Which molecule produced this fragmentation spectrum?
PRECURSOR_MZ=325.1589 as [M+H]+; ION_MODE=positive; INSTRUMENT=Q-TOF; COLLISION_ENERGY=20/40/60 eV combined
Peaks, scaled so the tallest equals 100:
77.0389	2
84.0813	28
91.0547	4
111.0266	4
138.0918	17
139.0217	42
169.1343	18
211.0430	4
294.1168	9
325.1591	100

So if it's [M+H]+, the molecule itself is 325.1589 - 1.0073 = 324.1516 Da.
The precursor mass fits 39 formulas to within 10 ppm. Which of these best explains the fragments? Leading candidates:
C16H24N2O3S +2.7 ppm, 100%
C10H25N6O2PS +5.8 ppm, 90%
C9H21FN8O2S +7.4 ppm, 90%
Going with C16H24N2O3S here - most fragments fit it, +2.7 ppm off, RDBE 6.
Major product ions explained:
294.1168 C15H20NO3S+, loss of methylamine (CH5N)
211.0430 C10H11O3S+, loss of C6H14N2
169.1343 C9H17N2O+, loss of C7H8O2S
139.0217 C7H7OS+, loss of C9H18N2O2
138.0918 C8H12NO+, loss of C8H13NO2S
111.0266 C6H7S+, loss of C10H18N2O3
91.0547 C7H7+, loss of C9H18N2O3S
84.0813 C5H10N+, loss of C11H15NO3S; tetrahydropyridinium (piperidine type)
The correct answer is 1-[3-(methylamino)piperidin-1-yl]-3-(4-methylbenzenesulfonyl)propan-1-one, C16H24N2O3S, SMILES c1(C)ccc(S(=O)(=O)CCC(=O)N2CCCC(NC)C2)cc1.
